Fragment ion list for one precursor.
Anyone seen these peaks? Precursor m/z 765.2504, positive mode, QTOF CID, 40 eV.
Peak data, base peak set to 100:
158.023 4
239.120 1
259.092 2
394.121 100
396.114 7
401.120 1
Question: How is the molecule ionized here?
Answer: [2M+Na]+
Question: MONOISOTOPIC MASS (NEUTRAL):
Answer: 371.1304
Question: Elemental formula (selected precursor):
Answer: C38H42N6NaO6S2+
Question: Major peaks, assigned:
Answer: 158.023 C9H4NO2+
Question: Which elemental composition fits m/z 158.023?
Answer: C9H4NO2+
Question: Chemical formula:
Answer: C19H21N3O3S
Question: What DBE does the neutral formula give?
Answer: 11
Question: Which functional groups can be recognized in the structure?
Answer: amide; thioether; benzene ring; pyridine
Question: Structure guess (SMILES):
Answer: Cc1ccc(C(=O)N2CSCC2C(=O)Nc2ccc(C)c(C)c2)c(=O)[nH]1
